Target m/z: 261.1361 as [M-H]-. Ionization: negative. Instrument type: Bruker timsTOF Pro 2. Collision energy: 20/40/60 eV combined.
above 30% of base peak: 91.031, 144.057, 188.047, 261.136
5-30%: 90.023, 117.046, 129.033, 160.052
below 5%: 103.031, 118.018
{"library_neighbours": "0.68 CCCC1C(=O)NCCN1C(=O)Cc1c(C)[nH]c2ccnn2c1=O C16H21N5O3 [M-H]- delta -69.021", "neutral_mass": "262.1430", "candidate_formulas": "C13H18N4O2 (+1.5 ppm), C10H19FN4O3 (-2.8 ppm), C13H26OS2 (+3.3 ppm), C8H19ClN8 (+4.8 ppm), C12H23ClN2O2 (-5.5 ppm); 8 CHNOPSFCl formulas within 10 ppm", "formula": "C13H18N4O2", "rdbe": "7", "groups": "amide, nitrile", "smiles": "CCN(CC)C(=O)C(C)NC(=O)c1cc(C#N)c[nH]1", "name": "2-[(4-cyano-1H-pyrrol-2-yl)formamido]-N,N-diethylpropanamide"}
